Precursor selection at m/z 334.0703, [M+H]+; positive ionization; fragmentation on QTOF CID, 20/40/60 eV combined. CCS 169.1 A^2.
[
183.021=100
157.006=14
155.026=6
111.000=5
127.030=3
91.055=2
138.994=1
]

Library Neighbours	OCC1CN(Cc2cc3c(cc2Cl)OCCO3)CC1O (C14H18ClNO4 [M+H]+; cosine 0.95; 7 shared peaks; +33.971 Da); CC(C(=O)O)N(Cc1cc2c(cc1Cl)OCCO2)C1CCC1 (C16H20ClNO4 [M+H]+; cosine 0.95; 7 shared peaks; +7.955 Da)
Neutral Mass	333.0629
Formula	C14H12ClN5O3
Smiles	c1c(Cn2nnc3c(cnn3C)c2=O)c(Cl)cc2c1OCCO2
